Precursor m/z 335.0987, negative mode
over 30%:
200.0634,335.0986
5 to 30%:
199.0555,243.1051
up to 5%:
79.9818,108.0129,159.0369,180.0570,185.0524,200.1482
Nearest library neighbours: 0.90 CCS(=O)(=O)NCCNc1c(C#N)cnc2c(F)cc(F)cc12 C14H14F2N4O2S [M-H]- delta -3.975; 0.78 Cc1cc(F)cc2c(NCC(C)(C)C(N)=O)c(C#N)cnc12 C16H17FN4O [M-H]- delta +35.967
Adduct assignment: [M-H]-
Determine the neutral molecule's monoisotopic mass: 336.1056
Possible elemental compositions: C9H16F4N4O5 (+0.9 ppm), C15H17FN4O2S (+1.0 ppm), C12H21N2O7P (-7.9 ppm), C17H20O5S (+8.4 ppm); 82 CHNOPSFCl formulas within 10 ppm
Formula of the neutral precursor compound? C15H17FN4O2S
Identify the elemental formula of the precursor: C15H16FN4O2S-
MS2 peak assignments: 243.1051 C13H12FN4-, 200.0634 C11H7FN3-, 108.0129 C2H6NO2S-
Top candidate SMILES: CCS(=O)(=O)NCCNc1c(C#N)cnc2c(C)cc(F)cc12
What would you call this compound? N-{2-[(3-cyano-6-fluoro-8-methylquinolin-4-yl)amino]ethyl}ethane-1-sulfonamide
Instrument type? Bruker timsTOF Pro 2
Energy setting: stepped 20/40/60 eV
Collision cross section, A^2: 174.4
